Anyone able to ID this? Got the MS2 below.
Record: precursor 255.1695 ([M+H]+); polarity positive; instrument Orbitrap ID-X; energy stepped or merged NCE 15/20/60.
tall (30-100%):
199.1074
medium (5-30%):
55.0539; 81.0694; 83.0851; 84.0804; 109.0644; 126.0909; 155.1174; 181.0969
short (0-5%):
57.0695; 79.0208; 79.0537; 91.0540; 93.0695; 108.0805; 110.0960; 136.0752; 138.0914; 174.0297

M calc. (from [M+H]+): 255.1695 - 1.0073 = 254.1622 Da
With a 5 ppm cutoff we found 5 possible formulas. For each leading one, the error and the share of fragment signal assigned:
C7H23N6O2P +0.8 ppm, 22%
C11H24F2N2S -2.4 ppm, 14%
C13H22N2O3 -3.2 ppm, 97%
The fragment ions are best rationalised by C13H22N2O3 (delta -3.2 ppm, RDBE 4).
Annotated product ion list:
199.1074 C9H15N2O3+, loss of butene (C4H8)
181.0969 C9H13N2O2+, loss of C4H10O
155.1174 C8H15N2O+, loss of a Boc group, as isobutene + CO2 (C5H8O2)
126.0909 C7H12NO+, loss of C6H11NO2
109.0644 C7H9O+, loss of C6H14N2O2
84.0804 C5H10N+, loss of C8H13NO3; tetrahydropyridinium (piperidine type)
83.0851 C6H11+, loss of C7H12N2O3
81.0694 C6H9+, loss of C7H14N2O3
55.0539 C4H7+, loss of C9H16N2O3
Possible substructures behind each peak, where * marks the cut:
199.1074 *OC(=O)N1CCC2(CCC(=O)N2)CC1
181.0969 *C(=O)N1CCC2(CCC(=O)N2)CC1
155.1174 *N1CCC2(CCC(=O)N2)CC1
55.0539 *C(C)(C)C
Confirmed: CC(C)(C)OC(=O)N1CCC2(CCC(=O)N2)CC1 (C13H22N2O3).
